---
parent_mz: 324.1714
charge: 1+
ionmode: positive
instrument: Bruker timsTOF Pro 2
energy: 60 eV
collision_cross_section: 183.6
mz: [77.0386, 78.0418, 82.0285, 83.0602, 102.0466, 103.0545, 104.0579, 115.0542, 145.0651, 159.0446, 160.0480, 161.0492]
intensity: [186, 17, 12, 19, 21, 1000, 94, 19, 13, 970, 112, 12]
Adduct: [M+H]+
Neutral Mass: 323.1634
Formula: C19H21N3O2
Fragments: 159.0446 C10H7O2+, 103.0545 C8H7+, 77.0386 C6H5+
Diagnostic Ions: 77.0386 = phenyl
Smiles: Cc1ccc2oc(C(=O)N3CCCC(n4ccnc4C)C3)cc2c1
Name: 1-(5-methyl-1-benzofuran-2-carbonyl)-3-(2-methyl-1H-imidazol-1-yl)piperidine
